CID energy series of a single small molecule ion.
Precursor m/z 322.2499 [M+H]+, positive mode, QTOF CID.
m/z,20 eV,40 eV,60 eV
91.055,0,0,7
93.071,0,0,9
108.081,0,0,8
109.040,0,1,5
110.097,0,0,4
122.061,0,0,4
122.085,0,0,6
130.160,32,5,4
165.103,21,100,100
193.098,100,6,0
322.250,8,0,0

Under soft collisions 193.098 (C10H13N2O2+) leads; under hard collisions 165.103 (C9H13N2O+) leads.
{"formula": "C18H31N3O2", "smiles": "CC(C)CN(CC(C)C)C(=O)Cn1nc(C(C)(C)C)ccc1=O"}
